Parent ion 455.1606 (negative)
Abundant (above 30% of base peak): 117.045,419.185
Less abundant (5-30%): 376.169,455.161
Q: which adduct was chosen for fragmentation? [M+Cl]-. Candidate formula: C22H24N6O3. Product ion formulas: 419.185 C22H23N6O3-. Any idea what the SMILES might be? c1cccc(-n2nnnc2CNC(=O)C2CCC(=O)N(C)C2c2ccc(OC)cc2)c1. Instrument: Orbitrap ID-X. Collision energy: NCE 15/20/60 merged.
